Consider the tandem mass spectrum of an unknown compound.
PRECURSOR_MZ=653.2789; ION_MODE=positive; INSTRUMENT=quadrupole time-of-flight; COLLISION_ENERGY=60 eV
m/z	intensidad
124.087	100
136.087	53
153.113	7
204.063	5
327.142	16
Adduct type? [2M+H]+
Determine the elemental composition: C15H17F3N4O
What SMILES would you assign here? Cn1c(CNC(CO)c2cc(F)c(F)c(F)c2)nnc1C1CC1
